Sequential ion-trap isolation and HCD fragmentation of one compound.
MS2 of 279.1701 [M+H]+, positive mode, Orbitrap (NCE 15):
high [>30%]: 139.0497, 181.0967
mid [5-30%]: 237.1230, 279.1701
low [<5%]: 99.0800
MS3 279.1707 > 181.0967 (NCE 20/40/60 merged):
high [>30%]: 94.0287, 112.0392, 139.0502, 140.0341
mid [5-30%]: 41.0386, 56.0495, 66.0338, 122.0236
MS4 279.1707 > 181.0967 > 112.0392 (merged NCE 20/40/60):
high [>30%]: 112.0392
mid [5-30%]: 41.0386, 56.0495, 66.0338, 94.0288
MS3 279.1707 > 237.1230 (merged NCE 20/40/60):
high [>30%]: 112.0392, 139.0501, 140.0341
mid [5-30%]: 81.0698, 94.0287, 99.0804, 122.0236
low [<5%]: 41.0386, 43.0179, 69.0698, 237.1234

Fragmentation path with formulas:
C15H23N2O3+ -(C6H10O)-> C9H13N2O2+ -(C4H7N)-> C5H6NO2+
C15H23N2O3+ -(C3H6)-> C12H17N2O3+
Formula	C15H22N2O3
Smiles	CC(C)Oc1cccc(C(=O)NC2(C)CCOCC2)n1
